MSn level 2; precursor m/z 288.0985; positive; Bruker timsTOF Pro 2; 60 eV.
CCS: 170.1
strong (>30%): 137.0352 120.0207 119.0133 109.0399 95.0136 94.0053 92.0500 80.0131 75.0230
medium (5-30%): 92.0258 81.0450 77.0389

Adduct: [M+H]+
Neutral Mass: 287.0906
Candidate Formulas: C14H13N3O4 (+2.2 ppm), C10H20F2NO2PS (-2.9 ppm), C13H18ClNO4 (-4.2 ppm), C8H14N7O3P (+5.7 ppm); 35 CHNOPSFCl formulas within 10 ppm
Formula: C14H13N3O4
Smiles: COC(=O)c1cccc(NC(=O)c2ccc(=O)n(C)n2)c1
